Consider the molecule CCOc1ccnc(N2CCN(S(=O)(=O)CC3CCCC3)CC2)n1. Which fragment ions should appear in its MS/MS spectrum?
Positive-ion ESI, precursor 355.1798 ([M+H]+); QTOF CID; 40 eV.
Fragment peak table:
m/z:
83.0858 112.0514 136.0509 138.0672 140.0828 152.0827 153.0900 164.0824 166.0983 178.0980 179.0945 181.1089 207.1244 209.1402 327.1488 355.1806
relative abundance:
13 38 4 44 100 7 5 6 20 3 5 11 6 15 7 15
label:
[C6H11+] - [C6H6N3O+] [C6H8N3O+] [C6H10N3O+] [C7H10N3O+] - [C8H10N3O+] [C8H12N3O+] [C9H12N3O+] - [C8H13N4O+] [C10H15N4O+] [C10H17N4O+] [C14H23N4O3S+] [C16H27N4O3S+]
